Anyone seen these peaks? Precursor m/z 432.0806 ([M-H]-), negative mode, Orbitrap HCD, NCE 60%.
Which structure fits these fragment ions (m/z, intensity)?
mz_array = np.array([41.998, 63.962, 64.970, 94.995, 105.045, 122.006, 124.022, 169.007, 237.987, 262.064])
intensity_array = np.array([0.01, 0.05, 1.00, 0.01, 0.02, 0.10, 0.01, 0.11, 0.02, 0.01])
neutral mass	433.0878
precursor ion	C18H18N5O4S2-
fragments	64.970 HO2S-, 63.962 O2S-
formula	C18H19N5O4S2
rdbe	12
smiles	Cc1sc(-c2nnc(C(=O)N3CCCC3)o2)cc1S(=O)(=O)NCc1cccnc1
name	2-METHYL-N-[(PYRIDIN-3-YL)METHYL]-5-[5-(PYRROLIDINE-1-CARBONYL)-1,3,4-OXADIAZOL-2-YL]THIOPHENE-3-SULFONAMIDE
